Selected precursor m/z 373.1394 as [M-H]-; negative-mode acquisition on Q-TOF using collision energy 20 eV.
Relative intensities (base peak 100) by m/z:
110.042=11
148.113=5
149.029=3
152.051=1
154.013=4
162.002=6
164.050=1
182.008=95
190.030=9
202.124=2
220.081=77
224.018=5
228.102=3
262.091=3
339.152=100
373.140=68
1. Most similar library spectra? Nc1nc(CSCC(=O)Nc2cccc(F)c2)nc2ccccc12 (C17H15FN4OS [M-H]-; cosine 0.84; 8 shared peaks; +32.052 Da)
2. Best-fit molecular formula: C20H23FN2O2S
3. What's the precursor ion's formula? C20H22FN2O2S-
4. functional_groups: amide, thioether, benzene ring, aryl fluoride
5. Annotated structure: CC(C)(C)c1ccc(NC(=O)CSCC(=O)Nc2ccc(F)cc2)cc1
